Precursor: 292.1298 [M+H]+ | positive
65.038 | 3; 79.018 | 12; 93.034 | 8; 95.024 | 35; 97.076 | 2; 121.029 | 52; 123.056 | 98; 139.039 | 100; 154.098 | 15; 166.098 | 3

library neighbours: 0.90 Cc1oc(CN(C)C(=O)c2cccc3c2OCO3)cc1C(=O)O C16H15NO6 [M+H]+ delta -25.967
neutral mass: 291.1219
candidate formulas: C14H17N3O4 (+2.1 ppm), C14H18ClN5 (-8.8 ppm), C11H21N3O4S (-9.5 ppm); 24 CHNOPSFCl formulas within 10 ppm
formula: C14H17N3O4
groups: carboxylic acid, amide, furan, pyrazole
smiles: CCn1cc(C(=O)N(C)Cc2cc(C(=O)O)c(C)o2)cn1
instrument: Bruker timsTOF Pro 2
collision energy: 20/40/60 eV combined
ccs: 171.2
